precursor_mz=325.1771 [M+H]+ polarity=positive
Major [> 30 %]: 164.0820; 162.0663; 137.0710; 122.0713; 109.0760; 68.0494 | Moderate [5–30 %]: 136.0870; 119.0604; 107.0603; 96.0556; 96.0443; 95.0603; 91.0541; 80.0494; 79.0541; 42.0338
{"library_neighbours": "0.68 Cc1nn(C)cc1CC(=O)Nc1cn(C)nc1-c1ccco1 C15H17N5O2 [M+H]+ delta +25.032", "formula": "C17H20N6O", "rdbe": "11", "smiles": "C1C2C=CC1C1CN(C(=O)c3nnn(-c4cnn(C)c4)c3C)CC21", "instrument": "Orbitrap ID-X", "collision_energy": "60% (normalized)"}
